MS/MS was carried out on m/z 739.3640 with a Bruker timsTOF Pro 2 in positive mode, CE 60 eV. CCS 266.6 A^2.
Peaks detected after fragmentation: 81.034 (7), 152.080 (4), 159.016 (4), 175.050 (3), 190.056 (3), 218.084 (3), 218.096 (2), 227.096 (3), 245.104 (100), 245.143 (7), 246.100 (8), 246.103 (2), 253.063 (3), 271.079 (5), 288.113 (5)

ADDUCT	[2M+H]+
FORMULA	C19H23N5O3
FRAGMENTS	246.100 C11H12N5O2+, 245.104 C12H13N4O2+, 81.034 C5H5O+
GROUPS	nitrile; urea; piperazine; furan
SMILES	O=C(NC1CCCC1C)N1CCN(c2oc(-c3ccco3)nc2C#N)CC1
